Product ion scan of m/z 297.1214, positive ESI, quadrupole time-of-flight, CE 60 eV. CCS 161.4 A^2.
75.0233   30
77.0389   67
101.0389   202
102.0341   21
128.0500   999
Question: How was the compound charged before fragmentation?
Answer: [M+H]+
Question: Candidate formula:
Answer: C15H15F3N2O
Question: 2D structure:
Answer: CCN(CCC(F)(F)F)C(=O)c1ccc2ccccc2n1
